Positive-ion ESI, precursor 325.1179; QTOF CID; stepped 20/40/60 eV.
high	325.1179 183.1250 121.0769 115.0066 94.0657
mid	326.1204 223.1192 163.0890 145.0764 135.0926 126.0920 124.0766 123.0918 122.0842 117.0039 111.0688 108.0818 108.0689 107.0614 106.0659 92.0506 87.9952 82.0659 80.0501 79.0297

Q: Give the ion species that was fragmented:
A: [M+H]+
Q: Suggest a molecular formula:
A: C13H17ClN6O2
Q: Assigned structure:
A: O=C(Cn1cc(Cl)cn1)N1CC(OC)C(c2cn(C)nn2)C1
